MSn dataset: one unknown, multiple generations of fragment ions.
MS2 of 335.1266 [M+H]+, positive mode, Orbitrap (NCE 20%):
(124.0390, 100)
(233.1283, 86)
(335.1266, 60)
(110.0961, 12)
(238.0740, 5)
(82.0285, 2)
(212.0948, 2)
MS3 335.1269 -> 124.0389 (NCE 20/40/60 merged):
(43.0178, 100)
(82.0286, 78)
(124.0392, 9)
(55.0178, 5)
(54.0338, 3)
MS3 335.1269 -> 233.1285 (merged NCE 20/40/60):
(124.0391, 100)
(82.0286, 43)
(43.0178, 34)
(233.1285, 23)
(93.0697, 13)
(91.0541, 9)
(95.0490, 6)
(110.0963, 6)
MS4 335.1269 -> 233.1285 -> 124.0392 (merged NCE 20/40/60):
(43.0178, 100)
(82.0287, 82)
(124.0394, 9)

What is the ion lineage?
C16H20ClN4O2+ -(C10H14ClN3)-> C6H6NO2+
C16H20ClN4O2+ -(C3H3ClN2)-> C13H17N2O2+ -(C7H11N)-> C6H6NO2+
Formula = C16H19ClN4O2
Smiles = n1oc(C)c(C(=O)N2C3CCC2CC(n2cc(Cl)cn2)C3)c1C
